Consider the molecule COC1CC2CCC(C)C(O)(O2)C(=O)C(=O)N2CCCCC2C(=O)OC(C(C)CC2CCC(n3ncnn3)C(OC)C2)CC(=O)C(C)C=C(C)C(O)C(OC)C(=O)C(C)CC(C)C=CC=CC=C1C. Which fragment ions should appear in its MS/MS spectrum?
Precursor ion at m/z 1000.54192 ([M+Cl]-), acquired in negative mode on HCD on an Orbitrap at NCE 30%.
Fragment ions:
High (above 30% of base peak) at m/z 373.22443	69.02031 [CHN4-]	168.06679	167.05884.
